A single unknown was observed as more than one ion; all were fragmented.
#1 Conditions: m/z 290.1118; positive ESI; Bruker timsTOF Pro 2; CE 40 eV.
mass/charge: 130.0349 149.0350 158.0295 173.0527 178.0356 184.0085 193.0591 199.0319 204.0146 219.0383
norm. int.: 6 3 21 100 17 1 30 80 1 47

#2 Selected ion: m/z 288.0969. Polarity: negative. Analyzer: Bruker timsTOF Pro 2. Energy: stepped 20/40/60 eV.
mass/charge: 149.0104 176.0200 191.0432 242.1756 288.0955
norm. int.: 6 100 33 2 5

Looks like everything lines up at 289.1045 from 290.1118 as [M+H]+, 289.1042 from 288.0969 as [M-H]- neutral.
1. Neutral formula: C12H14F3N3O2
2. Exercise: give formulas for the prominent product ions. from the [M+H]+ precursor, 219.0383 C8H6F3N2O2+, 199.0319 C8H5F2N2O2+, 193.0591 C7H8F3N2O+, 178.0356 C6H5F3N2O+, 149.0350 C7H5N2O2+
3. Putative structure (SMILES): COc1cc(C(F)(F)F)ncc1NC(=O)NCC1CC1
